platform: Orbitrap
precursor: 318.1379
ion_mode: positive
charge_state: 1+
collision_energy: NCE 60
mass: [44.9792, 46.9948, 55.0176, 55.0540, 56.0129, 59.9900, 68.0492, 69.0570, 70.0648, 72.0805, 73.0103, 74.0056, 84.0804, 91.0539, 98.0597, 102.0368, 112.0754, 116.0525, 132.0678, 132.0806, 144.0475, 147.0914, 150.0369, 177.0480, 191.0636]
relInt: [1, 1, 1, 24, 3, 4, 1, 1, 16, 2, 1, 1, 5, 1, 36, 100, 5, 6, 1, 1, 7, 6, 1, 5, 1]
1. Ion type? [M+H]+
2. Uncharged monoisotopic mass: 317.1310
3. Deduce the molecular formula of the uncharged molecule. C15H19N5OS
4. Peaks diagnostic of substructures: 70.0648 = pyrrolinium (proline/pyrrolidine immonium)
5. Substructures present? amide; thioether; benzene ring; pyrrolidine
6. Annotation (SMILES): Cc1ccc(-n2nnnc2SCC(=O)N2CCCC2)cc1C
